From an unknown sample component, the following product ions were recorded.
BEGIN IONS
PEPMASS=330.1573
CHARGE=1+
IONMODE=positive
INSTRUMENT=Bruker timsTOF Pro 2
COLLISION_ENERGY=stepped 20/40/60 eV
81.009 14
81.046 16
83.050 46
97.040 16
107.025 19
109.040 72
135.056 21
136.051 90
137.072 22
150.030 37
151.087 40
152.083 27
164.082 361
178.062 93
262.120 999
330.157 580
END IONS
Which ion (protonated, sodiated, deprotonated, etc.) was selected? [M+H]+
Determine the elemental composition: C16H19N5O3
What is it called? 3-(3-ethyl-5-methyl-1,2-oxazol-4-yl)-5-[(2S,3S)-3-[(1H-imidazol-1-yl)methyl]oxolan-2-yl]-1,2,4-oxadiazole
Candidate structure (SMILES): CCc1noc(C)c1-c1noc(C2OCCC2Cn2ccnc2)n1
